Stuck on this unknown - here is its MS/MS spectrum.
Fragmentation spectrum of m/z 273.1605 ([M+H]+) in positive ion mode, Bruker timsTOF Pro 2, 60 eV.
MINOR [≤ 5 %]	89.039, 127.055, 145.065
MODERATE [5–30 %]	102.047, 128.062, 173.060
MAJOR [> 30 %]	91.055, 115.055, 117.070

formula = C16H20N2O2
name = 1-[1-(3,7-dimethyl-1-benzofuran-2-carbonyl)pyrrolidin-3-yl]methanamine
smiles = Cc1c(C(=O)N2CCC(CN)C2)oc2c(C)cccc12
